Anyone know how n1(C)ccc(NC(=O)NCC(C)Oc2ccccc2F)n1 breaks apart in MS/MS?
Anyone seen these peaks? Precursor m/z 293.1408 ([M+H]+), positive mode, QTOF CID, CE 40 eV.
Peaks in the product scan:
81.0446|3 <C4H5N2+>,83.0246|2,
96.0558|13 <C4H6N3+>,97.0640|7,
98.0714|16 <C4H8N3+>,124.0509|100 <C5H6N3O+>
Ion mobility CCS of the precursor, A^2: 164.7
